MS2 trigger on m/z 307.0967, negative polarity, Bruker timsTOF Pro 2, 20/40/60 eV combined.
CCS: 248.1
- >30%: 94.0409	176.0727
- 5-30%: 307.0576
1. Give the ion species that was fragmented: [M+Cl]-
2. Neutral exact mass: 272.1273
3. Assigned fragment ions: 176.0727 C10H10NO2-; 94.0409 C4H4N3-
4. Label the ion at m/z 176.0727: C10H10NO2-
5. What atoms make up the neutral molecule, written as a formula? C14H16N4O2
6. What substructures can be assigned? alcohol, urea, benzene ring
7. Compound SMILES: O=C(Nc1cccnn1)NC(CO)Cc1ccccc1
8. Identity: 3-(1-hydroxy-3-phenylpropan-2-yl)-1-(pyridazin-3-yl)urea
